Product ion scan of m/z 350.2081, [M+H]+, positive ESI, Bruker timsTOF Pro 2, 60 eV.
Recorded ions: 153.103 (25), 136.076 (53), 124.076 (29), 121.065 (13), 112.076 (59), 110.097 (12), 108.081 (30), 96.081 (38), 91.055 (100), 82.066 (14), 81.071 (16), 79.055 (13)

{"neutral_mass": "349.2002", "precursor_ion": "C18H28N3O4+", "fragments": "153.103 C8H13N2O+; 136.076 C8H10NO+; 124.076 C7H10NO+; 112.076 C6H10NO+; 108.081 C7H10N+; 96.081 C6H10N+; 91.055 C7H7+; 81.071 C6H9+", "diagnostic_ions": "91.055 = benzyl/tropylium", "formula": "C18H27N3O4", "rdbe": "7", "groups": "amide, alcohol, methoxy, tertiary amine, benzene ring, piperidine", "smiles": "COc1ccccc1CN(C)C(=O)CN1CCCC(O)(CC(N)=O)C1"}
